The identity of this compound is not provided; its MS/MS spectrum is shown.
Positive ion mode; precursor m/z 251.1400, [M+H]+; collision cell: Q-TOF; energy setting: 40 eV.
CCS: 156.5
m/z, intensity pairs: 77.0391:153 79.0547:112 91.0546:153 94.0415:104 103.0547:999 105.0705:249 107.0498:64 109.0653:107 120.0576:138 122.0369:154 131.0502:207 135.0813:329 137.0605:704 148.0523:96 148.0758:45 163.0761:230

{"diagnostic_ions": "91.0546 = benzyl/tropylium, 77.0391 = phenyl", "formula": "C13H18N2O3", "rdbe": "6", "groups": "methoxy, urea, benzene ring", "smiles": "CCNC(=O)NC1COc2c(cccc2OC)C1", "name": "3-ethyl-1-(8-methoxy-3,4-dihydro-2H-1-benzopyran-3-yl)urea"}
